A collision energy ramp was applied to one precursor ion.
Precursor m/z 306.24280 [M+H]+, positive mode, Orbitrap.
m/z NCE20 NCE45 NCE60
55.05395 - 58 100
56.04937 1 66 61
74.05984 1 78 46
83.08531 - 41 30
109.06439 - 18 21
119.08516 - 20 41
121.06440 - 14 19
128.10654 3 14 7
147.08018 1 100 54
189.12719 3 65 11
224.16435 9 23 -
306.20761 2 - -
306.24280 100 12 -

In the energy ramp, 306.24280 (C19H32NO2+) starts as the base peak and 55.05395 (C4H7+) ends as it.
What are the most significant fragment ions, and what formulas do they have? 224.16435 C13H22NO2+; 189.12719 C13H17O+; 147.08018 C10H11O+; 128.10654 C7H14NO+; 121.06440 C8H9O+; 119.08516 C9H11+; 109.06439 C7H9O+; 83.08531 C6H11+
Elemental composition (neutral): C19H31NO2
What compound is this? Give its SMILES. Cc1ccc(C(C)C)c(OCC(O)CNC2CCCCC2)c1
